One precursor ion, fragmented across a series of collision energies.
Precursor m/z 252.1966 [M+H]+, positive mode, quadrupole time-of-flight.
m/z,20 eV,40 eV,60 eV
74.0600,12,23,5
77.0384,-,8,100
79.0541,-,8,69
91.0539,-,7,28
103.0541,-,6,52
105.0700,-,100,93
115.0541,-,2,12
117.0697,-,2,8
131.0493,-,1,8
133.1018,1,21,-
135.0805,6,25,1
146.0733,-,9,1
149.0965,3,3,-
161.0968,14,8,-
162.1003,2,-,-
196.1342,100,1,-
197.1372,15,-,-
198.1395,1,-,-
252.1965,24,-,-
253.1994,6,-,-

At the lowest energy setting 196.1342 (C11H18NO2+) is the base peak; at the highest, 77.0384 (C6H5+) is.
Q: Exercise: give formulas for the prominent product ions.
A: 196.1342 C11H18NO2+; 161.0968 C11H13O+; 135.0805 C9H11O+; 133.1018 C10H13+; 115.0541 C9H7+; 105.0700 C8H9+; 103.0541 C8H7+; 91.0539 C7H7+
Q: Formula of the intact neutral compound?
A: C15H25NO2
Q: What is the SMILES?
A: Cc1cccc(C)c1OCC(O)CNC(C)(C)C
Q: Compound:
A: 1-(tert-butylamino)-3-(2,6-dimethylphenoxy)propan-2-ol
